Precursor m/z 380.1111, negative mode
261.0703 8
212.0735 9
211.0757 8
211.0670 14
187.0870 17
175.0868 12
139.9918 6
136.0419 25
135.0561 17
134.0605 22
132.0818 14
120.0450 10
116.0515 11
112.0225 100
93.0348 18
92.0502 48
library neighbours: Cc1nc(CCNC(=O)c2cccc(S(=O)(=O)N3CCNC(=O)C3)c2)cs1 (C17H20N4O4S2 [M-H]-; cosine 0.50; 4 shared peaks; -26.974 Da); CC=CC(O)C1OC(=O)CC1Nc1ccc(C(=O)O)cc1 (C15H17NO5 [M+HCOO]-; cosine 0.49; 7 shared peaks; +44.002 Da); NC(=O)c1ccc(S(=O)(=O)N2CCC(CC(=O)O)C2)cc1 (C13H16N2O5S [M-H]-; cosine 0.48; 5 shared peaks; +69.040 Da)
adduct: [M-H]-
formula: C17H23N3O3S2
smiles: Cc1nc(CCNC(=O)c2ccc(S(=O)(=O)NC(C)(C)C)cc2)cs1
instrument: Bruker timsTOF Pro 2
collision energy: 60 eV
ccs: 199.3
